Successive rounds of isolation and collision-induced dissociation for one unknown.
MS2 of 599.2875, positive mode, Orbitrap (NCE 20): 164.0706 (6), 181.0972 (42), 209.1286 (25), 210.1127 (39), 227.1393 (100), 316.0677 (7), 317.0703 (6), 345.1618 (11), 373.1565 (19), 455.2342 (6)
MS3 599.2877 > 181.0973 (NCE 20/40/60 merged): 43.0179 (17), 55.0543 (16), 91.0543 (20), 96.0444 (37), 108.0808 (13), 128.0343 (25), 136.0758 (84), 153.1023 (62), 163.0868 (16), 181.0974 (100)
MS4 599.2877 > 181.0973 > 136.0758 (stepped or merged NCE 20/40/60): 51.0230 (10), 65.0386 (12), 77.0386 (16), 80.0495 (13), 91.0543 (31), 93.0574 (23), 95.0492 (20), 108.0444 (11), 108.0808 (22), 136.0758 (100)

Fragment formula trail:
C31H40FN4O7+ -(C22H27FN2O5)-> C9H13N2O2+ -(CH3NO)-> C8H10NO+
Ionization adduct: [M+H]+
Based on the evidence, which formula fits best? C31H39FN4O7
To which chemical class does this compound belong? Carboxylic acid derivatives
Report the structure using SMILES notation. CCOC(=O)C=CC(CC1CCNC1=O)NC(=O)C(CC(=O)C(NC(=O)c1cc(C)on1)C(C)C)Cc1ccc(F)cc1
Compound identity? Rupintrivir
